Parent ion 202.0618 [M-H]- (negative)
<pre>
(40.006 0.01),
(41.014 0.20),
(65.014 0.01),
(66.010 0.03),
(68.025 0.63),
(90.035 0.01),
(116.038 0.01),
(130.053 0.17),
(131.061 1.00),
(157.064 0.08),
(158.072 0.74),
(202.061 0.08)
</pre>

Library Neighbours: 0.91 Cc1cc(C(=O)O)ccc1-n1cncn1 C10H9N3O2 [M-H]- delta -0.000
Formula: C10H9N3O2
Fragments: 158.072 C9H8N3-, 157.064 C9H7N3-, 68.025 C2H2N3-
Rdbe: 8
Name: 2-methyl-4-(1H-1,2,4-triazol-1-yl)benzoic acid
Smiles: Cc1cc(-n2cncn2)ccc1C(=O)O
Instrument: Orbitrap ID-X, MSn scans merged into one pseudo-MS2
Collision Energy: NCE 20/30/40/60 merged
